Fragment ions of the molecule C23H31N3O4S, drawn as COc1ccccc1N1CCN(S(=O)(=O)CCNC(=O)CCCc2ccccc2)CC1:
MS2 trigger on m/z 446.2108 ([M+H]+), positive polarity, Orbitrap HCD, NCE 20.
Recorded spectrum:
S, >30% | 446.2099 254.0843 193.1333
M, 5-30% | 300.1376 192.1254 190.1224
